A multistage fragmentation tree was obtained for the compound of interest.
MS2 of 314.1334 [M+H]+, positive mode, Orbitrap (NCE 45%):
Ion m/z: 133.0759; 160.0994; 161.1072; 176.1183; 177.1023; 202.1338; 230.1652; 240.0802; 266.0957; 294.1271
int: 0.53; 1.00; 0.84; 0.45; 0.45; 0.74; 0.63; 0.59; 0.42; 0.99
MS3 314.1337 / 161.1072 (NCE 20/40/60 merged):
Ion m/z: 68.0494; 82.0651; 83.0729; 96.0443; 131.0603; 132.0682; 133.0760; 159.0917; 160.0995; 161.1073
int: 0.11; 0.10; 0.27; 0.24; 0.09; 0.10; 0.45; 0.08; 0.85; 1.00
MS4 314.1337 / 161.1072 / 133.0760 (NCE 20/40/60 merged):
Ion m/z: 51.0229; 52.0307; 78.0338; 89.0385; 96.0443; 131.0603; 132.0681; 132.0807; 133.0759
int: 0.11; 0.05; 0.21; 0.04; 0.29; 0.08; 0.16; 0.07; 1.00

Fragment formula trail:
C14H21FN3O2S+, minus C4H8FNO2S gives C10H13N2+, minus C2H4 gives C8H9N2+
FORMULA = C14H20FN3O2S
NAME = 2-(3-fluoropiperidin-1-yl)-4-(pyrrolidine-1-sulfonyl)pyridine
SMILES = O=S(=O)(c1ccnc(N2CCCC(F)C2)c1)N1CCCC1
